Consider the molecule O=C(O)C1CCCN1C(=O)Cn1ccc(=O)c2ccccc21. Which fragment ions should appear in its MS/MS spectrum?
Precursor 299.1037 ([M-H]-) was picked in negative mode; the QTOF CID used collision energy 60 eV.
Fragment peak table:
114.0564 50 C5H8NO2-
128.0512 9 C9H6N-
129.0354 6 C9H5O-
144.0455 100 C9H6NO-
156.0443 4 C10H6NO-
158.0592 3
184.0400 23 C11H6NO2-
